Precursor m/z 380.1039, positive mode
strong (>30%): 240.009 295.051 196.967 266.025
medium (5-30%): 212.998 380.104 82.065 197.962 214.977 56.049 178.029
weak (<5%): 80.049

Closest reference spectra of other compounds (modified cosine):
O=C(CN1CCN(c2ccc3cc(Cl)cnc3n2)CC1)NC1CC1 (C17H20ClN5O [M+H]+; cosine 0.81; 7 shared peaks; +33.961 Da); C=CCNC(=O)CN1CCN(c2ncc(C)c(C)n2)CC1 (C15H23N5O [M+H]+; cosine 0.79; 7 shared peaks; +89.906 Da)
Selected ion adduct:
[M+H]+
Uncharged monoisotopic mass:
379.0967
Based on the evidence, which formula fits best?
C17H19Cl2N5O
What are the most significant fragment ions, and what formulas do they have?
295.051 C13H13Cl2N4+, 266.025 C12H10Cl2N3+, 240.009 C10H8Cl2N3+, 196.967 C8H3Cl2N2+, 82.065 C5H8N+, 80.049 C5H6N+, 56.049 C3H6N+
Structure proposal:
C1CN(c2cnc3cc(Cl)c(Cl)cc3n2)CCN1CC(=O)NC1CC1
Instrument:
Orbitrap ID-X, MSn scans merged into one pseudo-MS2
CE:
stepped or merged NCE 20/30/40/60
